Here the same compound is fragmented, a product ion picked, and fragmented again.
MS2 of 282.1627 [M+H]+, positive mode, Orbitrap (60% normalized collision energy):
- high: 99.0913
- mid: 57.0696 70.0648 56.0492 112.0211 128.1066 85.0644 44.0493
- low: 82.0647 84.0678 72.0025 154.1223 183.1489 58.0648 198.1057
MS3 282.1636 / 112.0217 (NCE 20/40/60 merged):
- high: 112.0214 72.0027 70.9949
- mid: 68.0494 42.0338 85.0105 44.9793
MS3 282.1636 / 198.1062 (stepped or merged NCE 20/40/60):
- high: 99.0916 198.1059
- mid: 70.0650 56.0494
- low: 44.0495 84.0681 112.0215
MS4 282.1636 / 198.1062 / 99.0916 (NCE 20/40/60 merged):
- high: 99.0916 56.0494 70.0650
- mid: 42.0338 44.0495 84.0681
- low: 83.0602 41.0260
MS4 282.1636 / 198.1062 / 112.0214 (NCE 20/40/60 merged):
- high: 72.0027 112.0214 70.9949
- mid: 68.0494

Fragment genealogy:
C14H24N3OS+, minus C9H18N2O gives C5H6NS+
C14H24N3OS+, minus C5H8O gives C9H16N3S+, minus C4H5NS gives C5H11N2+
C14H24N3OS+, minus C5H8O gives C9H16N3S+, minus C4H10N2 gives C5H6NS+
Which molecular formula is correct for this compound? C14H23N3OS
Output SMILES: CCCCC(=O)N1CCN(Cc2nc(C)cs2)CC1
